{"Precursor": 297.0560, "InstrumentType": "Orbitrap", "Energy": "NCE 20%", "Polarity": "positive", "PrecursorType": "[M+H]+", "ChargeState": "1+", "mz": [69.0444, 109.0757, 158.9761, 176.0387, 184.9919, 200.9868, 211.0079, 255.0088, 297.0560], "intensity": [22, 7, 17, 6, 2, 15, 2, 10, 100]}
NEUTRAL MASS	296.0483
CANDIDATE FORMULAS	C8H11F2N4O4P (+0.4 ppm), C14H14Cl2N2O (+1.4 ppm), C6H12ClF3N4O4 (-4.0 ppm), C8H15ClF2O7 (+4.3 ppm); 33 CHNOPSFCl formulas within 5 ppm
FORMULA	C14H14Cl2N2O
RDBE	8
NP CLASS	Alkaloids > Histidine alkaloids > Imidazole alkaloids
GROUPS	benzene ring; imidazole; aryl chloride
SMILES	C(C(OCC=C)c1ccc(Cl)cc1Cl)n1ccnc1
NAME	Enilconazole
REPORTED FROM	Ganoderma lucidum
